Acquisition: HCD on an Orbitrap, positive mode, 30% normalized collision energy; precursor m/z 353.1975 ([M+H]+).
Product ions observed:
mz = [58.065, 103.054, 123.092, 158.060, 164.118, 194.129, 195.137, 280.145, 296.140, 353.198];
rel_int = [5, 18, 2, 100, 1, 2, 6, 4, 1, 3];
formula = C20H24N4O2
name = 3-{3,5-dimethyl-1-[(5-phenyl-1,3-oxazol-2-yl)methyl]-1H-pyrazol-4-yl}-4-methylmorpholine
smiles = Cc1nn(Cc2ncc(-c3ccccc3)o2)c(C)c1C1COCCN1C
